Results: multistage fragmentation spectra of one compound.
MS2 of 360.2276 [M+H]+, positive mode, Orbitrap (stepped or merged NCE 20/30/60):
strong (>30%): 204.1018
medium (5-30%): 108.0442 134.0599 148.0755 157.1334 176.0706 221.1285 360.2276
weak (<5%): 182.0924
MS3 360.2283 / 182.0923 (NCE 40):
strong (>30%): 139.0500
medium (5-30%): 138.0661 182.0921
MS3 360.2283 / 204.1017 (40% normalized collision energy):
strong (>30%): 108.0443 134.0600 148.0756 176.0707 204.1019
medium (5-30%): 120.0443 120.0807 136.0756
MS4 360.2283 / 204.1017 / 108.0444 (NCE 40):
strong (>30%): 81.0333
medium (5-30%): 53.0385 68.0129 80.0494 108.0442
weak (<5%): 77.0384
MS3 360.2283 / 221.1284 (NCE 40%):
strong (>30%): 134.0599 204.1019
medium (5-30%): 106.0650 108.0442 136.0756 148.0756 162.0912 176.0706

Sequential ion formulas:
C20H30N3O3+, minus C12H18O gives C8H12N3O2+
C20H30N3O3+, minus C8H16N2O gives C12H14NO2+, minus C6H8O gives C6H6NO+
C20H30N3O3+, minus C8H13NO gives C12H17N2O2+
FORMULA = C20H29N3O3
SMILES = CCOc1ccc(N2CC(NC(=O)NC3CCCCC3C)CC2=O)cc1
